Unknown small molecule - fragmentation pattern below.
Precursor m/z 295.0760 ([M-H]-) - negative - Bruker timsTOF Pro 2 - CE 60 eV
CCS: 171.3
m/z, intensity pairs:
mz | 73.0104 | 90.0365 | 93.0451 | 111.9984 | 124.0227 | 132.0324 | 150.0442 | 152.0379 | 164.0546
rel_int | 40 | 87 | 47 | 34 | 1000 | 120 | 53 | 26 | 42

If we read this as [M-H]-, the neutral should be 295.0760 + 1.0073 = 296.0833 Da.
Taking C13H16N2O4S from the 49 candidates at 10 ppm (+0.7 ppm error, RDBE 7).
Breaking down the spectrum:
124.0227 C6H6NS-, loss of C7H9NO4
90.0365 C6H4N-, loss of C7H11NO4S
Portions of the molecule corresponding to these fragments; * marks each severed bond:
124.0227 *c1csc(C2CC2)n1
The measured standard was 2-[4-(2-cyclopropyl-1,3-thiazole-4-carbonyl)morpholin-2-yl]acetic acid (C13H16N2O4S), SMILES O=C(O)CC1CN(C(=O)c2csc(C3CC3)n2)CCO1.
